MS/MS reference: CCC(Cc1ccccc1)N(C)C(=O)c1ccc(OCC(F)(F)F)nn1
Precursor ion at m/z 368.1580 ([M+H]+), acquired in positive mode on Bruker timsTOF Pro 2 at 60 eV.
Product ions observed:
# ABUNDANT (over 30%)
91.055 [C7H7+]
# LESS ABUNDANT (5 to 30%)
94.017, 95.025 [C4H3N2O+], 177.027 [C6H4F3N2O+], 218.055 [C8H7F3N3O+]
# LOW ABUNDANCE (up to 5%)
107.037, 108.045, 195.039, 205.023 [C7H4F3N2O2+]
